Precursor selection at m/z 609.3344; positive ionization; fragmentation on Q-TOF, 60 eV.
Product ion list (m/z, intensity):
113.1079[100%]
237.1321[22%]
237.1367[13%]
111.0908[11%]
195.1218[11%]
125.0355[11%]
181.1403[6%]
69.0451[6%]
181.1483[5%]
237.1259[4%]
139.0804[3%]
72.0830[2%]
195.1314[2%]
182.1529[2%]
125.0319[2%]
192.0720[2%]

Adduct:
[2M+H]+
Anyone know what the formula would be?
C14H20N6O2
Substructure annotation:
tertiary amine; urea; piperazine; imidazole
What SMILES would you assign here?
CCN1CCN(C(=O)Nc2cc(C)on2)CC1c1ncc[nH]1
Compound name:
4-ethyl-3-(1H-imidazol-2-yl)-N-(5-methyl-1,2-oxazol-3-yl)piperazine-1-carboxamide
